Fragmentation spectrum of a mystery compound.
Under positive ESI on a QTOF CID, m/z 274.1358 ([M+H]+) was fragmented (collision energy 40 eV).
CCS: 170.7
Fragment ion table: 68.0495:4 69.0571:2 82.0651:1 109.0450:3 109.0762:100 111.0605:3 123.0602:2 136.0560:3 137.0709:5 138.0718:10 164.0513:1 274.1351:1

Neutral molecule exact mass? 273.1277
For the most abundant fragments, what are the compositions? 138.0718 C8H9FN+, 137.0709 C7H9N2O+, 109.0762 C6H9N2+
Indicative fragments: 109.0450 = fluorobenzyl
Give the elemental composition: C15H16FN3O
Assigned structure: Cc1n[nH]c(C)c1CC(=O)N1Cc2cccc(F)c2C1
